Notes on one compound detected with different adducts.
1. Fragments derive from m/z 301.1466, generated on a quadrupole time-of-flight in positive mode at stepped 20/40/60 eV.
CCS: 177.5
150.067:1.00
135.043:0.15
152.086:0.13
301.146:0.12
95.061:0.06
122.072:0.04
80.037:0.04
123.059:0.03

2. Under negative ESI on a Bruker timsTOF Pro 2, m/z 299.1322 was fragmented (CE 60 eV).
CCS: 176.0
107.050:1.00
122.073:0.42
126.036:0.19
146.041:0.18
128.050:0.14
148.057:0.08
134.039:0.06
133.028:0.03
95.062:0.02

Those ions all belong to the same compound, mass 300.1393 from 301.1466 as [M+H]+, 300.1395 from 299.1322 as [M-H]-.
Chemical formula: C16H17FN4O
Fragment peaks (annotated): from the [M-H]- precursor, 148.057 C9H7FN-; 146.041 C9H5FN-; 134.039 C8H5FN-; 128.050 C9H6N-
SMILES: CCc1ncc(NC(=O)N2CCc3ccc(F)cc3C2)cn1
